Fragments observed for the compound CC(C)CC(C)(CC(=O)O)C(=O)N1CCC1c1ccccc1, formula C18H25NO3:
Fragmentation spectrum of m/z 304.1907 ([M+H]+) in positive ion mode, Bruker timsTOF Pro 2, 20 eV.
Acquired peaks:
strong (>30%): 117.0705 182.1180
medium (5-30%): 83.0863 98.0608 125.0965 143.1071 154.1233 171.1021 286.1805 304.1911
weak (<5%): 97.1020 170.1180
